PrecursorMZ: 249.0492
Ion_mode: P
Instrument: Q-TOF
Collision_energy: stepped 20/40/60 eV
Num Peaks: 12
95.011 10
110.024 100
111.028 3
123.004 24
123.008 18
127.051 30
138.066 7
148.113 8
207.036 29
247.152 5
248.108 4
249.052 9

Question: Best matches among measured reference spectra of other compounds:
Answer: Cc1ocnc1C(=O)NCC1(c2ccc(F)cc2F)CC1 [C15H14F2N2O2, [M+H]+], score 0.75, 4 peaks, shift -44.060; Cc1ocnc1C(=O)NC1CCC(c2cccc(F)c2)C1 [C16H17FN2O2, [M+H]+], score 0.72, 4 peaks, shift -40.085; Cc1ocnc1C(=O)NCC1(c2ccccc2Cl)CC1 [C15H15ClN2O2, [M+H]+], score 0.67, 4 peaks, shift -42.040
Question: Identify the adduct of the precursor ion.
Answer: [M+H-H2O]+
Question: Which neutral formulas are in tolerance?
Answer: C6H10F4N2O5 (-0.4 ppm), C8H14ClF3O4 (-2.9 ppm), C9H9F3N2O4 (+3.9 ppm); 38 CHNOPSFCl formulas within 10 ppm
Question: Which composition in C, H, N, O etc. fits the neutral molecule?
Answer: C9H9F3N2O4
Question: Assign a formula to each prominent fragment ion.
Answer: 207.036 C7H6F3N2O2+; 127.051 C5H7N2O2+; 110.024 C5H4NO2+
Question: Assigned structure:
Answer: Cc1cc(C(=O)NC(CC(=O)O)C(F)(F)F)no1
